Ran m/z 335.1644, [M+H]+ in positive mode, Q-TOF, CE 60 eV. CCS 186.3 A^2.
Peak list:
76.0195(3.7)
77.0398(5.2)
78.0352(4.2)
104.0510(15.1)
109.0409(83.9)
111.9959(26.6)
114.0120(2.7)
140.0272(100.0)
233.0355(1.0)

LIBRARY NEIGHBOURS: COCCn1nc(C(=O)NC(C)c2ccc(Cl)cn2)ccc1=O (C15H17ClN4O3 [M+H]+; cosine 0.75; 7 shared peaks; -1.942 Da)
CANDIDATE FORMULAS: C17H23ClN4O (+3.2 ppm), C17H31ClS2 (+4.6 ppm), C15H27FN2OS2 (+6.7 ppm); 46 CHNOPSFCl formulas within 10 ppm
FORMULA: C17H23ClN4O
PRECURSOR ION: C17H24ClN4O+
GROUPS: amide, pyridine, pyrazole, aryl chloride
SMILES: CCC(CC)n1nc(C)cc1C(=O)NC(C)c1ccc(Cl)cn1
